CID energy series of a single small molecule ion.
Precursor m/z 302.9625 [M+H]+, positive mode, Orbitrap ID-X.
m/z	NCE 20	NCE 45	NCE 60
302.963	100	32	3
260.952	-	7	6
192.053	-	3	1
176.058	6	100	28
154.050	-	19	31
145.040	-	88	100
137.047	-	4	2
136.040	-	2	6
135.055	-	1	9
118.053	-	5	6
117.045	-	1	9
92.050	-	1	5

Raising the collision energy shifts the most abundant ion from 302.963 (C9H8IN2O2+) to 145.040 (C8H5N2O+).
1. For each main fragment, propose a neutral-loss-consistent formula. 176.058 C9H8N2O2+, 145.040 C8H5N2O+
2. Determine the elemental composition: C9H7IN2O2
3. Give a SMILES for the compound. n12cc(C(=O)OC)ccc1ncc2I
